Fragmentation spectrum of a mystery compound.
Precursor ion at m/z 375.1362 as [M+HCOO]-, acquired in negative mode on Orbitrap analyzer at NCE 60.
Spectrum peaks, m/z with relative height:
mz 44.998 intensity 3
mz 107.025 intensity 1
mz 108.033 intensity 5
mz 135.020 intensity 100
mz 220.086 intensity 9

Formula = C18H19FN2O3
Smiles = O=C(Nc1ccc(=O)n(Cc2cccc(F)c2)c1)C1CCCOC1
